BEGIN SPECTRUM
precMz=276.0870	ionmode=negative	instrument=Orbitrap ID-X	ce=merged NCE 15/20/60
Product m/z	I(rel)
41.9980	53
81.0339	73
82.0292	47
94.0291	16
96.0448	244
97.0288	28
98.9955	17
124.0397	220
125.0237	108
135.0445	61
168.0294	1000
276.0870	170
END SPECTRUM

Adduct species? [M-H]-. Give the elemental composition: C14H15NO5. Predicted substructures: carboxylic acid; ketone; carbamate; benzene ring. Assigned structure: O=C1CCC(C(=O)O)N(C(=O)OCc2ccccc2)C1.
